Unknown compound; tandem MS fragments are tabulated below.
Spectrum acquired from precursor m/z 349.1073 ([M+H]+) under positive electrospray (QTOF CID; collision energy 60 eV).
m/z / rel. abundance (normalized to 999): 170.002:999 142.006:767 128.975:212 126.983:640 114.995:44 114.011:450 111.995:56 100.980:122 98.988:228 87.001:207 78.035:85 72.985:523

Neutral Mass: 348.0989
Fragments: 170.002 C7H5ClNO2+; 142.006 C6H5ClNO+; 114.011 C5H5ClN+; 111.995 C5H3ClN+; 98.988 C4H2ClN+; 78.035 C5H4N+
Formula: C16H17ClN4O3
Smiles: COc1ncc(C(=O)N2CCC(c3nc(C4CC4)no3)C2)cc1Cl
